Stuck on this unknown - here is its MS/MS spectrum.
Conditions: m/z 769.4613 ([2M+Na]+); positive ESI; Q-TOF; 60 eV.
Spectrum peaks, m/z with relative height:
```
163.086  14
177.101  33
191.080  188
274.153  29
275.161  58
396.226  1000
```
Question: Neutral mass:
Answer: 373.2365
Question: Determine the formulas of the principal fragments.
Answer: 396.226 C21H31N3NaO3+; 191.080 C8H12N2NaO2+; 177.101 C8H14N2NaO+
Question: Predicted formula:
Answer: C21H31N3O3
Question: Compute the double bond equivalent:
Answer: 8
Question: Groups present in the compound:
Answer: lactam, urea, benzene ring, piperidine
Question: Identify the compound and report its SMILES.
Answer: Cc1cccc(C)c1OC1CCN(C(=O)NC(C)CN2CCCC2=O)CC1
